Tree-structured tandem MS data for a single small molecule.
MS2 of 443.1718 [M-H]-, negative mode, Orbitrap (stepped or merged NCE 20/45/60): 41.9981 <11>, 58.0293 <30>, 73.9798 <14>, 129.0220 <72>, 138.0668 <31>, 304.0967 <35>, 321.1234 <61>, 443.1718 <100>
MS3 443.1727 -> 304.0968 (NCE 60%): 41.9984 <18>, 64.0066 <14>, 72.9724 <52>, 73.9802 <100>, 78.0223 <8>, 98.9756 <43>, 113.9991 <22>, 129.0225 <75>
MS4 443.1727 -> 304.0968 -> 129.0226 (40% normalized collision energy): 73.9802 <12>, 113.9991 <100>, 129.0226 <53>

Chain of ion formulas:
C20H24ClN8O2- -(C6H9N3O)-> C14H15ClN5O- -(C9H9N3O)-> C5H6ClN2-
From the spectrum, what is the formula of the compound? C20H25ClN8O2. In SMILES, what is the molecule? CCc1n[nH]c(C(=O)N2CC(NC(=O)CCc3cn[nH]c3)C(c3cnn(C)c3)C2)c1Cl.
